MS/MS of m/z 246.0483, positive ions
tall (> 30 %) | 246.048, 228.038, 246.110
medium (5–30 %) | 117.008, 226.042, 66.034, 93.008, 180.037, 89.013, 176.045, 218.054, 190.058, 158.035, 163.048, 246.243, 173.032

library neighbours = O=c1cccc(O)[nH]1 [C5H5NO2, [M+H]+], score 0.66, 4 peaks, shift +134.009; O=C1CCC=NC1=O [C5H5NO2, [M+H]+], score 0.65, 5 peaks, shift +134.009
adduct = [M+H]+
formula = C9H6F3N3O2
smiles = Cc1cc(C(F)(F)F)n2ncc(C(=O)O)c2n1
instrument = Orbitrap ID-X, MSn scans merged into one pseudo-MS2
collision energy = NCE 20/40/45/60 merged
